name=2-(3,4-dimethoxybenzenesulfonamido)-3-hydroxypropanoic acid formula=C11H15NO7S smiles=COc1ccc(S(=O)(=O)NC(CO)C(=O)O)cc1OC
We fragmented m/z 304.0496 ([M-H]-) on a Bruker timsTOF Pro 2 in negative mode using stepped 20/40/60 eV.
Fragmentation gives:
107.014/16
121.030/6 [C7H5O2-]
122.038/21 [C7H6O2-]
123.008/3
137.061/22 [C8H9O2-]
138.032/4
185.999/5 [C7H6O4S-]
201.023/100 [C8H9O4S-]
242.050/9 [C10H12NO4S-]
304.050/19 [C11H14NO7S-]
CCS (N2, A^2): 163.8
